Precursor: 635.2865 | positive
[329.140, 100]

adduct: [2M+Na]+
formula: C15H19FN4O2
instrument: Bruker timsTOF Pro 2
collision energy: 40 eV
ccs: 233.2
